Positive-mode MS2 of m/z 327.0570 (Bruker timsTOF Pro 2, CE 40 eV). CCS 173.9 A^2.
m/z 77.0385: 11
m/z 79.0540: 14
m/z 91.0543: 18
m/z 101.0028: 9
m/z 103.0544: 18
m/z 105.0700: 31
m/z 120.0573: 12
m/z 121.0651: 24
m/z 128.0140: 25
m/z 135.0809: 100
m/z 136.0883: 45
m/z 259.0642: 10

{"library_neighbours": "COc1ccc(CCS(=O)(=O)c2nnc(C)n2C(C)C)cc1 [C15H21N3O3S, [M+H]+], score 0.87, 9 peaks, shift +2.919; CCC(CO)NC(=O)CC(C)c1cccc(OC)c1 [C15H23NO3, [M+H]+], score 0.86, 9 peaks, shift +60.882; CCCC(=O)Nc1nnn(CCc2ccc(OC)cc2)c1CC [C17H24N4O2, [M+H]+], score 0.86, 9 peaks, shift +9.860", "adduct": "[M+H]+", "candidate_formulas": "C9H18ClF2O6P (-0.1 ppm), C14H15ClN2O3S (+1.6 ppm), C12H8F6N2O2 (+2.2 ppm), C7H15ClF3N4O3P (-7.7 ppm), C11H19ClN2O3S2 (-8.7 ppm); 103 CHNOPSFCl formulas within 10 ppm", "formula": "C14H15ClN2O3S", "fragments": "135.0809 C9H11O+; 121.0651 C8H9O+; 105.0700 C8H9+; 103.0544 C8H7+; 91.0543 C7H7+; 77.0385 C6H5+", "diagnostic_ions": "77.0385 = phenyl", "smiles": "c1nc(NS(=O)(=O)c2cc(OC)c(C)cc2C)ccc1Cl"}
